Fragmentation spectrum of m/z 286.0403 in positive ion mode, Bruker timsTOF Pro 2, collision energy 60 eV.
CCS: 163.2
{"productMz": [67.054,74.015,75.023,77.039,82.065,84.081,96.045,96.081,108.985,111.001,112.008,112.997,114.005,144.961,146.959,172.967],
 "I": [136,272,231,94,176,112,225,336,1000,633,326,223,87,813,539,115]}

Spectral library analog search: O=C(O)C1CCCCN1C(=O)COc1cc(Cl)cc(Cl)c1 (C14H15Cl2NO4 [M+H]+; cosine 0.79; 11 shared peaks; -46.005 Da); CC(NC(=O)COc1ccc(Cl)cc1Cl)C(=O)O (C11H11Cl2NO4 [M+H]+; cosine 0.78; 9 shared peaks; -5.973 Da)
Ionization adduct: [M+H-H2O]+
Computed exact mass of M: 303.0429
Candidate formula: C13H15Cl2NO3
For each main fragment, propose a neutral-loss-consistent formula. 144.961 C6H3Cl2+; 112.008 C6H5Cl+; 111.001 C6H4Cl+; 108.985 C6H2Cl+; 96.081 C6H10N+
Degrees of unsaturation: 6
Any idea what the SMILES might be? C1CC1(CO)CNC(=O)COc1ccc(Cl)cc1Cl
